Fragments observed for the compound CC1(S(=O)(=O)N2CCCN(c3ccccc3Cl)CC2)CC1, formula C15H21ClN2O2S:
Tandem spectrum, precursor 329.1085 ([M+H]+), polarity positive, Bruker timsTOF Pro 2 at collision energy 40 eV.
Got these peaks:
144.081 97 C10H10N+
145.077 99
146.093 196
147.092 262 C9H11N2+
154.042 148 C8H9ClN+
166.043 95 C9H9ClN+
168.058 999 C9H11ClN+
174.116 110 C11H14N2+
175.124 599 C11H15N2+
180.058 108 C10H11ClN+
209.084 70 C11H14ClN2+
CCS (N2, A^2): 167.6
